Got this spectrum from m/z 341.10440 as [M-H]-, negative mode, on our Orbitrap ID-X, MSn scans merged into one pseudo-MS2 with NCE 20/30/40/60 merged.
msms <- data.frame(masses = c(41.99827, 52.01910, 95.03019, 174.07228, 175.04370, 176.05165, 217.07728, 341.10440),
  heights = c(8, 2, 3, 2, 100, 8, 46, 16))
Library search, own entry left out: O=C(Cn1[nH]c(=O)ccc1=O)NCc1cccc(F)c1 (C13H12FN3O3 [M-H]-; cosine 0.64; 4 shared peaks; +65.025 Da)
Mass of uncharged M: 342.1128
Formula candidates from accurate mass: C12H16ClFN8O (-0.8 ppm), C17H18ClF3N2 (+1.8 ppm), C17H15FN4O3 (-3.3 ppm); 39 CHNOPSFCl formulas within 5 ppm
Which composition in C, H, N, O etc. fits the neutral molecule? C17H15FN4O3
Proposed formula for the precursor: C17H14FN4O3-
Proposed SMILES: Cc1cc(NC(=O)C(C)n2nc(-c3ccc(F)cc3)ccc2=O)on1
